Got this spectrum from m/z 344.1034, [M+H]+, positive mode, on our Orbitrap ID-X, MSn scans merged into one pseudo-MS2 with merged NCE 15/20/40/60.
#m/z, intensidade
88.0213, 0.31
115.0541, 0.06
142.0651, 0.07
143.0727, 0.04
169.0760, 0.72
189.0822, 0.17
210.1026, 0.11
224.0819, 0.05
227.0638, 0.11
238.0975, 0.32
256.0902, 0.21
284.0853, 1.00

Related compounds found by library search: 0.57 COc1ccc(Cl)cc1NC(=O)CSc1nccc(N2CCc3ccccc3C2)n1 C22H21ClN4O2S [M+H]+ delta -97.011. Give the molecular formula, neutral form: C15H16F3N3OS. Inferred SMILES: C1SCNC1C(=O)NCCc1c(C(F)(F)F)[nH]c2ccccc12.
